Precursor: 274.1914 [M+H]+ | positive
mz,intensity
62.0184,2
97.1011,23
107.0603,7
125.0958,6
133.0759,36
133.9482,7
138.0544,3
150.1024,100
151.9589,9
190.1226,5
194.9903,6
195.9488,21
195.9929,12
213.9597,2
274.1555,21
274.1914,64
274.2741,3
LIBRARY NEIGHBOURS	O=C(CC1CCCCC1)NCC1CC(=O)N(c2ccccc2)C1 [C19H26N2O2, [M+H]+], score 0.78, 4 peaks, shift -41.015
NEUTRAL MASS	273.1841
FORMULA	C16H23N3O
PRECURSOR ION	C16H24N3O+
FRAGMENTS	150.1024 C8H12N3+; 133.0759 C8H9N2+; 125.0958 C8H13O+; 107.0603 C6H7N2+; 97.1011 C7H13+
SMILES	CC1(C)CCC(C(=O)NC2(c3ncccn3)CCC2)C1
INSTRUMENT	Orbitrap ID-X
COLLISION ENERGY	20% (normalized)
